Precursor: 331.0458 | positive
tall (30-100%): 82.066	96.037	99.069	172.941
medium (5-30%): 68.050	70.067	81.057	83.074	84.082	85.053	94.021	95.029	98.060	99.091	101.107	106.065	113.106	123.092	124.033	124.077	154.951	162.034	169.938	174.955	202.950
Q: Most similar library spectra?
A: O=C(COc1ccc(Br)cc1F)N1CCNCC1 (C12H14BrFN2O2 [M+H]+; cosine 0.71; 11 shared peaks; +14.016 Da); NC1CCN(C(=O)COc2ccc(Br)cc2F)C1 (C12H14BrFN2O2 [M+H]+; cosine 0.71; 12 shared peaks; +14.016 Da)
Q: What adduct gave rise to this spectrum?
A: [M+H]+
Q: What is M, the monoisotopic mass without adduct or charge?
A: 330.0379
Q: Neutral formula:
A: C13H16BrFN2O2
Q: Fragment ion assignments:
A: 99.069 C5H9NO+; 96.037 C6H5F+; 82.066 C5H8N+
Q: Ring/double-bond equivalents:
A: 6
Q: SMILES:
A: O=C(COc1ccc(Br)cc1F)N1CCCNCC1
Q: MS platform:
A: Bruker timsTOF Pro 2
Q: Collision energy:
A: 60 eV
Q: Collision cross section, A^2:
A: 167.2
